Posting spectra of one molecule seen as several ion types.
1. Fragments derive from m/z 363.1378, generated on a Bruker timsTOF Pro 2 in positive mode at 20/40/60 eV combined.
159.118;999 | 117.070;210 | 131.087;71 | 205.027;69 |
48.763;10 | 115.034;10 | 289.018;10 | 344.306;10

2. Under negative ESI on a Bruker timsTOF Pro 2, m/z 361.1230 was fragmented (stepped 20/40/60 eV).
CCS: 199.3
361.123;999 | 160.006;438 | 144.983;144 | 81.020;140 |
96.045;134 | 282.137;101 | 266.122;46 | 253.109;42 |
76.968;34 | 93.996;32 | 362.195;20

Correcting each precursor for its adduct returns 362.1305 from 363.1378 as [M+H]+; 362.1303 from 361.1230 as [M-H]-.
Suggest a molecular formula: C18H22N2O4S
Which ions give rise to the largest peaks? from the [M-H]- precursor, 160.006 C5H6NO3S-; 144.983 C4H3NO3S-; 93.996 CH4NO2S-; 76.968 CHO2S-
Putative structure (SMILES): N(C(=O)c1ccc(S(=O)(=O)NC)o1)C(C)c1ccc2c(c1)CCCC2
